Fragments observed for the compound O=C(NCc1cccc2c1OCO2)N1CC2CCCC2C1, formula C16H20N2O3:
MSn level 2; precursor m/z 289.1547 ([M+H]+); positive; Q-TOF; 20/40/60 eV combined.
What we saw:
#1 77.0391:19 = C6H5+
#2 79.0545:8 = C6H7+
#3 93.0703:4 = C7H9+
#4 95.0860:27 = C7H11+
#5 105.0339:9 = C7H5O+
#6 110.0972:2 = C7H12N+
#7 112.1126:14 = C7H14N+
#8 135.0448:99 = C8H7O2+
#9 138.0921:68 = C8H12NO+
#10 167.1186:6 = C9H15N2O+
#11 289.1556:100 = C16H21N2O3+
